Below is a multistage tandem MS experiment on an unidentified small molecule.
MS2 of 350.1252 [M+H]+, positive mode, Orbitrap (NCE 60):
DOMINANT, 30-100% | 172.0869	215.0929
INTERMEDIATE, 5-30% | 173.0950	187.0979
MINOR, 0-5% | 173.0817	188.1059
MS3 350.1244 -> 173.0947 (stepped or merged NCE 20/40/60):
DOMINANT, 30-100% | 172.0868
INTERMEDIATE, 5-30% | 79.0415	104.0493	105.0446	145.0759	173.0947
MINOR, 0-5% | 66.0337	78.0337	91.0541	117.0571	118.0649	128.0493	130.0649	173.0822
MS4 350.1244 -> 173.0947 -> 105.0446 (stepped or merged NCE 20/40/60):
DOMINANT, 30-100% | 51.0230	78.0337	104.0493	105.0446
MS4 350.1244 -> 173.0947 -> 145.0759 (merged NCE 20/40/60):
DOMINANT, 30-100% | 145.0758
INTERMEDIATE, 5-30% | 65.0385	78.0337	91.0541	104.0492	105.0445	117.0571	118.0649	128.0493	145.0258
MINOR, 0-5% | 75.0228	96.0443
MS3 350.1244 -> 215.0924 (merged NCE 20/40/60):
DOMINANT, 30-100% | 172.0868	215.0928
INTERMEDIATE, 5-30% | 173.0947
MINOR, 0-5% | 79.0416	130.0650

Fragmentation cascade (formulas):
C18H16N5O3+ -(C8H5N2O3)-> C10H11N3+ -(CH2N)-> C9H9N2+
C18H16N5O3+ -(C7H5NO2)-> C11H11N4O+
Formula	C18H15N5O3
Smiles	Cn1nc(-c2ccncc2)cc1CNC(=O)c1cc(-c2ccco2)on1
